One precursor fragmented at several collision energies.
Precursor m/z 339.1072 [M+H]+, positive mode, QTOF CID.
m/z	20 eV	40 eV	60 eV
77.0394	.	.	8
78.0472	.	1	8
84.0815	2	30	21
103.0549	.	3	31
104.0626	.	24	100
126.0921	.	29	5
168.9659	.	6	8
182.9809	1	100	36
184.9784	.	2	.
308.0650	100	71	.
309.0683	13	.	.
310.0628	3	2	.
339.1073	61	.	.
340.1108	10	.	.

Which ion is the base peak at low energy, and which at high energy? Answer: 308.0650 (C15H19BrNO+) and 104.0626 (C8H8+), respectively.
Q: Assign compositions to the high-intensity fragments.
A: 308.0650 C15H19BrNO+, 182.9809 C8H8Br+, 126.0921 C7H12NO+, 104.0626 C8H8+, 103.0549 C8H7+, 84.0815 C5H10N+
Q: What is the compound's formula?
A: C16H23BrN2O
Q: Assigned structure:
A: CNCC1CCCN1C(=O)CC(C)c1ccccc1Br
Q: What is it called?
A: 3-(2-bromophenyl)-1-{2-[(methylamino)methyl]pyrrolidin-1-yl}butan-1-one
